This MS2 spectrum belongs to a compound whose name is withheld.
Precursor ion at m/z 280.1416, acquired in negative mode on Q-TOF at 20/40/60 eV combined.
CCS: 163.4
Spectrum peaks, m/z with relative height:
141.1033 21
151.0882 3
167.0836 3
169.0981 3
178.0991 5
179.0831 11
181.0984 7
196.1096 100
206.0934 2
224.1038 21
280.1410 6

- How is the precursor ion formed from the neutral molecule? [M-H]-
- If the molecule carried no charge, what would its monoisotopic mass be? 281.1488
- formula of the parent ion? C12H18N5O3-
- Label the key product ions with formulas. 181.0984 C9H13N2O2-, 169.0981 C8H13N2O2-, 167.0836 C8H11N2O2-, 151.0882 C8H11N2O-, 141.1033 C7H13N2O-
- Calculated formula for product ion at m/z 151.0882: C8H11N2O-
- What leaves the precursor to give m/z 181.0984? C3H5N3O
- Give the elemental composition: C12H19N5O3
- Note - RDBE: 6
- Notes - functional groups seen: amide
- SMILES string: C(=O)(Cn1ncn(C)c1=O)NC1(C(N)=O)CCCCC1
